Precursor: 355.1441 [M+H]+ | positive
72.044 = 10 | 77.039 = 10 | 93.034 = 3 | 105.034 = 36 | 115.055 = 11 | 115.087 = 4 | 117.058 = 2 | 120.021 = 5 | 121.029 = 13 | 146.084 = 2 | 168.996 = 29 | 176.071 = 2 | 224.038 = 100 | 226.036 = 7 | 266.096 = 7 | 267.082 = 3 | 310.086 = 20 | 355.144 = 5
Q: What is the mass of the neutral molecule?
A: 354.1362
Q: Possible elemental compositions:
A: C15H22N4O4S (+1.8 ppm), C12H20F6N2O3 (-2.8 ppm), C10H20ClF5N6 (+2.9 ppm), C10H20F2N8O2S (-8.4 ppm); 76 CHNOPSFCl formulas within 10 ppm
Q: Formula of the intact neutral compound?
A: C15H22N4O4S
Q: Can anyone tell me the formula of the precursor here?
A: C15H23N4O4S+
Q: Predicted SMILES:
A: C(C=C)NS(=O)(=O)c1cccc(C(=O)NCCNC(=O)N(C)C)c1
Q: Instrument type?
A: Bruker timsTOF Pro 2
Q: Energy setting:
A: stepped 20/40/60 eV
Q: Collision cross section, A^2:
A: 192.7
